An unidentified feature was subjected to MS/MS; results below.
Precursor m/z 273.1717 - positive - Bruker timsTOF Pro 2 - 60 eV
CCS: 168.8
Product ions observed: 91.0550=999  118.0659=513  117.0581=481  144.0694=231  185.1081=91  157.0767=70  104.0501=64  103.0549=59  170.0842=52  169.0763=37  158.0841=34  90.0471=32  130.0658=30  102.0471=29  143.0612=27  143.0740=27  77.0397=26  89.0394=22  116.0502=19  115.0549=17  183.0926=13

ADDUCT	[M+H]+
NEUTRAL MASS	272.1637
DIAGNOSTIC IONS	77.0397 = phenyl
FORMULA	C15H20N4O
GROUPS	urea; benzene ring; imidazole
SMILES	CCNC(=O)NC(CC)c1nc(-c2ccccc2)c[nH]1
